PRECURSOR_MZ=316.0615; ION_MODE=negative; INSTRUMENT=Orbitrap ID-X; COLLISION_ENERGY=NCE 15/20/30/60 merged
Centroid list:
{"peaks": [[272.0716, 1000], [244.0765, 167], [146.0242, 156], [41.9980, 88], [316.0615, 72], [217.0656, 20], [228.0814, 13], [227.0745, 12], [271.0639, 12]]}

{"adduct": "[M-H]-", "neutral_losses": "CO2 (carbon dioxide) to 272.0716", "formula": "C19H11NO4", "smiles": "O=C(O)c1cc2ccccc2cc1N1C(=O)c2ccccc2C1=O"}
